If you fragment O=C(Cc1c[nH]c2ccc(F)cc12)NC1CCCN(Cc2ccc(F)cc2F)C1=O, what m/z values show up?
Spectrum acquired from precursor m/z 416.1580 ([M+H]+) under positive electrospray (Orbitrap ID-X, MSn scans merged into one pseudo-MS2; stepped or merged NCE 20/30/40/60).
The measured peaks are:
data <- data.frame(mz = c(241.1147, 196.0931, 176.0506, 148.0555, 129.0446, 127.0352, 119.0490, 107.0291, 101.0196, 75.0228, 70.0650, 57.0135),
  ab = c(66, 23, 8, 52, 6, 100, 6, 6, 9, 10, 29, 7))
